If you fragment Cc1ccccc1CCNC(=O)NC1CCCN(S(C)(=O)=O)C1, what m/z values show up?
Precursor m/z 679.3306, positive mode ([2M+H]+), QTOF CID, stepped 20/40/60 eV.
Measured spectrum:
179.0856 : 100; 162.0591 : 48 = C6H12NO2S+; 119.0859 : 7 = C9H11+; 136.1127 : 6 = C9H14N+; 679.3331 : 3
